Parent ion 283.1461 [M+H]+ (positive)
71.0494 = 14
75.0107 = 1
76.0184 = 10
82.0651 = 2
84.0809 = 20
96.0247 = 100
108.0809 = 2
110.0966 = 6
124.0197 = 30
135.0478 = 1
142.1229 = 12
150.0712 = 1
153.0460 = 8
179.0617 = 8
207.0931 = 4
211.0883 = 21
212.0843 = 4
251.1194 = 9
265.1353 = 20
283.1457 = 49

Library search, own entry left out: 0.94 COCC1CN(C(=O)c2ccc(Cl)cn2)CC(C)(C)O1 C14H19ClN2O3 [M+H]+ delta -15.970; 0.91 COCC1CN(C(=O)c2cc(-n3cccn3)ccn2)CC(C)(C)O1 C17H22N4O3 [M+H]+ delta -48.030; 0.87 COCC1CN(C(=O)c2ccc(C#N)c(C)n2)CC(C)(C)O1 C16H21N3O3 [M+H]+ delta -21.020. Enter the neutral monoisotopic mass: 282.1380. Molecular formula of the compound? C14H19FN2O3. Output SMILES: COCC1CN(C(=O)c2ccc(F)cn2)CC(C)(C)O1. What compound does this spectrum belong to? 4-(5-fluoropyridine-2-carbonyl)-6-(methoxymethyl)-2,2-dimethylmorpholine. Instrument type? Bruker timsTOF Pro 2. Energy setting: 20/40/60 eV combined. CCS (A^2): 160.9.
